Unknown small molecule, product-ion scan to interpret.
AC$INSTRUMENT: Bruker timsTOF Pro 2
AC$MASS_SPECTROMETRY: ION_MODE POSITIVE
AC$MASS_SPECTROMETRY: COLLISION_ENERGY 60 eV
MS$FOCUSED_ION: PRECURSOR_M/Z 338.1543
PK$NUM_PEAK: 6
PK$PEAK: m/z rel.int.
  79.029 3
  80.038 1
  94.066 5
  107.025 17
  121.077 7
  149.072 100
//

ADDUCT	[M+H]+
FORMULA	C16H23N3O3S
SMILES	O=C(c1cn2c(n1)CCCC2)N1CCCC2(CCS(=O)(=O)C2)C1
NAME	7-{5H,6H,7H,8H-imidazo[1,2-a]pyridine-2-carbonyl}-2lambda6-thia-7-azaspiro[4.5]decane-2,2-dione
